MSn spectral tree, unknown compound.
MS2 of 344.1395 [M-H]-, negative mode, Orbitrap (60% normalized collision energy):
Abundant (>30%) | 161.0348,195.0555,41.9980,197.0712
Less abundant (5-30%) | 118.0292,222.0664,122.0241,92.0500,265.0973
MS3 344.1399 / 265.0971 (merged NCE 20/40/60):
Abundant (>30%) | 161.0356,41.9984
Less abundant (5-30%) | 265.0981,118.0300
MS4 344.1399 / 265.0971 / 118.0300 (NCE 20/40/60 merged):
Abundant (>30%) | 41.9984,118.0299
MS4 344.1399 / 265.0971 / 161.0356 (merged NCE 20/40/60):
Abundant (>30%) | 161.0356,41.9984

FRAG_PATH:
C21H18N3O2-, minus C5H5N gives C16H13N2O2-, minus C9H9NO gives C7H4NO-
C21H18N3O2-, minus C5H5N gives C16H13N2O2-, minus C8H8 gives C8H5N2O2-
Formula	C21H19N3O2
Smiles	CC(NC(=O)c1ccccc1NC(=O)c1cccnc1)c1ccccc1
Name	N-(2-{[(1-phenylethyl)amino]carbonyl}phenyl)nicotinamide
